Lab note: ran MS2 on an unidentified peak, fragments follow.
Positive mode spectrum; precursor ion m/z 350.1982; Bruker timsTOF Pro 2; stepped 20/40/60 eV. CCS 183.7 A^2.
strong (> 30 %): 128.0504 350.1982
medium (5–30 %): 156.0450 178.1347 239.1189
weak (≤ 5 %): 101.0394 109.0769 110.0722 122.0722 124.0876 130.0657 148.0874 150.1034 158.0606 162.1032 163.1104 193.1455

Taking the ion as [M+H]+, the neutral mass is 350.1982 - 1.0073 = 349.1909 Da.
Only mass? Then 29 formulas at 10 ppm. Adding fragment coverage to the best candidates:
C17H24FN5O2 -1.4 ppm, 95%
C20H23N5O +1.9 ppm, 100%
C18H28N3O2P -2.8 ppm, 95%
C17H27N5OS -7.8 ppm, 95%
Highest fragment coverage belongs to C20H23N5O, which deviates by +1.9 ppm and has RDBE 12.
So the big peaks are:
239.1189 C15H15N2O+, loss of C5H9N3
178.1347 C10H16N3+, loss of C10H8N2O
156.0450 C10H6NO+, loss of C10H18N4
128.0504 C9H6N+, loss of C11H18N4O
124.0876 C6H10N3+, loss of C14H14N2O
Annotation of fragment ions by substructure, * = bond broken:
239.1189 *CCCC(C*)NC(=O)c1cnc2ccccc2c1
178.1347 *C1CCCN(c2cc(C)nn2C)C1
156.0450 *C(=O)c1cnc2ccccc2c1
128.0504 *c1cnc2ccccc2c1
Identification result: N-[1-(1,3-dimethyl-1H-pyrazol-5-yl)piperidin-3-yl]quinoline-3-carboxamide (C20H23N5O) with SMILES Cc1cc(N2CCCC(NC(=O)c3cnc4ccccc4c3)C2)n(C)n1.
